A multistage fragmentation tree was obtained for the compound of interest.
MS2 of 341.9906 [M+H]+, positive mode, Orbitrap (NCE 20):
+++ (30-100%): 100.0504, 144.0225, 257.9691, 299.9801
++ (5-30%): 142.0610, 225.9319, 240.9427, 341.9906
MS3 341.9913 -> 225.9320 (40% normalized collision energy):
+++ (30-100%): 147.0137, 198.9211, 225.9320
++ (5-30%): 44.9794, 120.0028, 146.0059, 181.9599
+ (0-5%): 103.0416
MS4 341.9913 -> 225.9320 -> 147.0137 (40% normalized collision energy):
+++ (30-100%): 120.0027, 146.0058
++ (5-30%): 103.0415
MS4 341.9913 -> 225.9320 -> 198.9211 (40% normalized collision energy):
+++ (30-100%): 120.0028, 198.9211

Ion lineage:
C12H13BrN3O2S+ -(C4H8N2O2)-> C8H5BrNS+ -(Br)-> C8H5NS+
C12H13BrN3O2S+ -(C4H8N2O2)-> C8H5BrNS+ -(CHN)-> C7H4BrS+
formula: C12H12BrN3O2S
name: N-[4-acetyl-5-(4-bromophenyl)-4,5-dihydro-1,3,4-thiadiazol-2-yl]acetamide
smiles: CC(=O)NC1=NN(C(C)=O)C(c2ccc(Br)cc2)S1
